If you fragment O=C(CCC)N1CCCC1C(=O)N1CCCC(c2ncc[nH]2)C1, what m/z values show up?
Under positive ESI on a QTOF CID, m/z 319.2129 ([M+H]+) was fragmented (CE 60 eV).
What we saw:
70.066 100
81.046 4
82.054 3
83.061 6
95.062 12
123.093 46
135.092 3
152.119 22
